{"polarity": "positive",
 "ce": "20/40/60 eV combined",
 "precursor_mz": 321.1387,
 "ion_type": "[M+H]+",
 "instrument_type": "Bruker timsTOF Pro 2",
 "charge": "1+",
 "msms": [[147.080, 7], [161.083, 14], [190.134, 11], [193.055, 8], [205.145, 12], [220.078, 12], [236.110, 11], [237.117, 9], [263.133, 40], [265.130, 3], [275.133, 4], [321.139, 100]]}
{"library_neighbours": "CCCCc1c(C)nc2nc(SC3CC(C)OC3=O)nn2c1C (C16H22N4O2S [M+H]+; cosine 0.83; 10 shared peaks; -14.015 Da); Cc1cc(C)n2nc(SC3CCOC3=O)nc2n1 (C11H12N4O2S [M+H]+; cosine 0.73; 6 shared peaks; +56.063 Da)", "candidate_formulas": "C15H20N4O2S (+2.3 ppm), C12H22Cl2N6 (+9.8 ppm), C12H21F5N2S (-9.8 ppm); 50 CHNOPSFCl formulas within 10 ppm", "formula": "C15H20N4O2S", "smiles": "CCCCc1c(C)nc2nc(SC3CCOC3=O)nn2c1C"}
